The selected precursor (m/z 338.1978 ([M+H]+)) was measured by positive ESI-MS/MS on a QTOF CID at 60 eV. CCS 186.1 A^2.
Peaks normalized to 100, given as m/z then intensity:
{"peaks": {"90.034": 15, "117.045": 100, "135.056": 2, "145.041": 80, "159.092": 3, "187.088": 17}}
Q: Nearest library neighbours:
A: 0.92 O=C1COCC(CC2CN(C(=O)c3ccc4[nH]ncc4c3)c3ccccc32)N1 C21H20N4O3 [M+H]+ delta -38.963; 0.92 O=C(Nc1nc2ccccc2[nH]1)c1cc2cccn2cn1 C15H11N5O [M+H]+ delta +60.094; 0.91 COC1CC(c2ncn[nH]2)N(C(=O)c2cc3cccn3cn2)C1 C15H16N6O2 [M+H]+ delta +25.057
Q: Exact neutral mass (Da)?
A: 337.1903
Q: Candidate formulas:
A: C19H23N5O (+0.8 ppm), C13H25F2N5O3 (-6.0 ppm), C12H28N5O4P (+7.8 ppm), C19H28FNOS (+8.8 ppm); 23 CHNOPSFCl formulas within 10 ppm
Q: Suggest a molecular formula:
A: C19H23N5O
Q: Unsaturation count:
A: 11
Q: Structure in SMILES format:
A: CC(C)n1cnc2cc(C(=O)N3CCCC(c4ccn[nH]4)C3)ccc21
